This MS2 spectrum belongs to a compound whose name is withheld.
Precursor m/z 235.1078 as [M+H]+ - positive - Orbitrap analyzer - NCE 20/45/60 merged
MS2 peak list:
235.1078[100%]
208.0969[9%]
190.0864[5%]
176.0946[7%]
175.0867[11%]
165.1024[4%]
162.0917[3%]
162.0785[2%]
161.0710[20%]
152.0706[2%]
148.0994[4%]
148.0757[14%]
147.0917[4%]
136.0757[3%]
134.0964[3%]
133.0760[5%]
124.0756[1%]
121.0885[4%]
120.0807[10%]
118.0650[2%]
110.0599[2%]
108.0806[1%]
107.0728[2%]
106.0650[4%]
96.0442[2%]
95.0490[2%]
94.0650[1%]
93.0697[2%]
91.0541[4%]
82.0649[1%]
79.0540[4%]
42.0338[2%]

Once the [M+H]+ adduct is accounted for, M = 235.1078 - 1.0073 = 234.1005 Da.
Within 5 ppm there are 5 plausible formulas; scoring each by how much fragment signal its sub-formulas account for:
C12H14N2O3 +0.3 ppm, 100%
C10H16F2N2S +1.3 ppm, 38%
C7H15ClN6O +4.0 ppm, 50%
C6H15N6O2P +4.8 ppm, 78%
Going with C12H14N2O3 here - most fragments fit it, +0.3 ppm off, RDBE 7.
What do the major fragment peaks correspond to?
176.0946 C10H12N2O+, loss of C2H3O2
175.0867 C10H11N2O+, loss of acetic acid (C2H4O2)
161.0710 C9H9N2O+, loss of C3H6O2
148.0994 C9H12N2+, loss of C3H3O3
147.0917 C9H11N2+, loss of C3H4O3
133.0760 C8H9N2+, loss of C4H6O3
Substructures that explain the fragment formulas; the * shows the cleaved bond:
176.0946 *Cc1c(C)nc2onc(C)c2c1C
175.0867 *Cc1c(C)nc2onc(C)c2c1C
161.0710 *c1c(C)nc2onc(C)c2c1C
The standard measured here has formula C12H14N2O3 and structure Cc1nc2onc(C)c2c(C)c1CCC(=O)O.
